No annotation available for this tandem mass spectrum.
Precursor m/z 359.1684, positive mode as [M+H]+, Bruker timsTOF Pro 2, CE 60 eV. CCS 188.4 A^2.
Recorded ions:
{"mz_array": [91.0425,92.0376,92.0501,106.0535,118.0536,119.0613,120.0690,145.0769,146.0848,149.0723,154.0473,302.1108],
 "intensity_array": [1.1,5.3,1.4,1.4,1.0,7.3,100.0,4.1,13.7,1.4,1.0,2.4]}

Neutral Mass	358.1605
Precursor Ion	C19H21F2N4O+
Formula	C19H20F2N4O
Rdbe	11
Groups	amide; tertiary amine; benzene ring; pyridine; piperazine; aryl fluoride
Smiles	CN1CCN(c2cc(C(=O)N3CCc4c(F)cc(F)cc43)ccn2)CC1
